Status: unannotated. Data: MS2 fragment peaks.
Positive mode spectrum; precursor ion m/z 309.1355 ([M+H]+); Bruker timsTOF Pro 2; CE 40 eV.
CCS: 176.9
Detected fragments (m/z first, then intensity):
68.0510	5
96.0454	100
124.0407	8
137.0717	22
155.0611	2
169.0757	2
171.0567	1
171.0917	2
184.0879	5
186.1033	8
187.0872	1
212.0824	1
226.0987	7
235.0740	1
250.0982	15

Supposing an [M+H]+ ion, M works out to 309.1355 - 1.0073 = 308.1282 Da.
35 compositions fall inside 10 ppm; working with C17H16N4O2 (+2.9 ppm; RDBE 12).
Proposed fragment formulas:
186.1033 C11H12N3+, loss of C6H5NO2
184.0879 C11H10N3+, loss of C6H7NO2
137.0717 C7H9N2O+, loss of C10H8N2O
124.0407 C6H6NO2+, loss of C11H11N3
96.0454 C5H6NO+, loss of C12H11N3O
Annotated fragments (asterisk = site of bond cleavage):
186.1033 *N(C)c1ccc(-c2ccccc2)nn1
184.0879 *N(C)c1ccc(-c2ccccc2)nn1
124.0407 *C(=O)c1oc(C)nc1C
96.0454 *c1oc(C)nc1C
Spectrum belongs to N,2,4-trimethyl-N-(6-phenylpyridazin-3-yl)-1,3-oxazole-5-carboxamide (C17H16N4O2); structure given as Cc1nc(C)c(C(=O)N(C)c2ccc(-c3ccccc3)nn2)o1.
Closely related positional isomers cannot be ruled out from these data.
